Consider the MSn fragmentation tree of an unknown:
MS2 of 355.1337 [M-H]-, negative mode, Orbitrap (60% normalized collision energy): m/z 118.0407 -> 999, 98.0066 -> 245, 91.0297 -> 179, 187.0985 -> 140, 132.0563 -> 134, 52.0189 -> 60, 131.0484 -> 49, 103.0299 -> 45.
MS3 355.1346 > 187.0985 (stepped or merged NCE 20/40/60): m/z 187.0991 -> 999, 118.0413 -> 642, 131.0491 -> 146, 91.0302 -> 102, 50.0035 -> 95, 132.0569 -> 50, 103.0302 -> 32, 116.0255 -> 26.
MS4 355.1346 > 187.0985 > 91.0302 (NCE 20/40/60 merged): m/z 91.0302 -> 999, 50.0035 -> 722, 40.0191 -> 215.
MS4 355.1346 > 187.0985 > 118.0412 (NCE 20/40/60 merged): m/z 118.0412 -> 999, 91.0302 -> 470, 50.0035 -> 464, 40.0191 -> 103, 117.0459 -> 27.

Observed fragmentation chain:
C17H19N6OS- -(C7H8N2OS)-> C10H11N4- -(C5H8N2)-> C5H3N2-
C17H19N6OS- -(C7H8N2OS)-> C10H11N4- -(C4H7N)-> C6H4N3-
{"formula": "C17H20N6OS", "smiles": "Cc1csc(C(C)NC(=O)N2CCN(c3ccc(C#N)cn3)CC2)n1"}
